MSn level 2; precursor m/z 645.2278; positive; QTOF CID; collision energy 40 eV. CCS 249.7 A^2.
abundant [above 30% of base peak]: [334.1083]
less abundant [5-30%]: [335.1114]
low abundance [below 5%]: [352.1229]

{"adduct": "[2M+Na]+", "formula": "C15H21NO4S", "fragments": "334.1083 C15H21NNaO4S+"}
